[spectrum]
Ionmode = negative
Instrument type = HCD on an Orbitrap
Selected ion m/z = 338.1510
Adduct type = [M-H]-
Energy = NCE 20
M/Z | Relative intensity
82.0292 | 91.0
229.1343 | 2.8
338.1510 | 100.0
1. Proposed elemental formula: C19H21N3O3
2. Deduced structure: Cc1oncc1C(=O)Nc1ccc2c(c1)N(C(=O)C1CCCC1)CC2
